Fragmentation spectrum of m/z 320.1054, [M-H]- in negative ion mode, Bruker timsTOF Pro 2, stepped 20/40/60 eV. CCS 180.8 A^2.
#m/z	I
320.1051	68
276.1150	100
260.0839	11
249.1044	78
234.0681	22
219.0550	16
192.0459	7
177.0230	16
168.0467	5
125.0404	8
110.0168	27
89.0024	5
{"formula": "C15H16FN3O4", "fragments": "276.1150 C14H15FN3O2-; 260.0839 C13H11FN3O2-; 234.0681 C11H9FN3O2-; 168.0467 C8H7FNO2-; 125.0404 C7H6FO-; 89.0024 C6HO-", "smiles": "Fc1ccc(C(=O)Nc2cnn(C(C)(C)C(=O)O)c2)cc1OC"}
